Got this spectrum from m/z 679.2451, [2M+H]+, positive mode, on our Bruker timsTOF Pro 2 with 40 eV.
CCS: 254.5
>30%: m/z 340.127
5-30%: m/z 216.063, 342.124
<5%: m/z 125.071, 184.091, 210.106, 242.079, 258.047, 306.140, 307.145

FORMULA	C14H21N5OS2
FRAGMENTS	184.091 C8H14N3S+
SMILES	CCc1nnc(C(C)Sc2nnc(NC3CCCCC3)s2)o1
